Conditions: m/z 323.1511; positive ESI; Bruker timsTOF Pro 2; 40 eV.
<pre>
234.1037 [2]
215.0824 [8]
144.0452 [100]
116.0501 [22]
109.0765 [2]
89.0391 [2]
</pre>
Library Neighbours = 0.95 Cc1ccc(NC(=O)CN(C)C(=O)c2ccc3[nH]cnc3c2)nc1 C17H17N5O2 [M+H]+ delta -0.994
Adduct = [M+H]+
Neutral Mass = 322.1430
Formula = C18H18N4O2
Fragments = 215.0824 C12H11N2O2+; 144.0452 C9H6NO+; 116.0501 C8H6N+
Groups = amide, benzene ring, pyridine, indole
Smiles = Cc1cccc(NC(=O)CN(C)C(=O)c2ccc3cc[nH]c3c2)n1
